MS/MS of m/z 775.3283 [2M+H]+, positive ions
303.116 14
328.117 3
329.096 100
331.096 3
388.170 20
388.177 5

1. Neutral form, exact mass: 387.1617
2. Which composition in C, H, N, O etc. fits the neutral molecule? C20H25N3O3S
3. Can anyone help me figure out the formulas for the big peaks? 303.116 C16H19N2O2S+
4. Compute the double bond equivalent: 10
5. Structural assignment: CCCNC(=O)c1ccc(N2CCc3ccc(S(C)(=O)=O)cc3CC2)nc1
6. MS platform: Bruker timsTOF Pro 2
7. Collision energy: 60 eV
8. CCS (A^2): 261.3
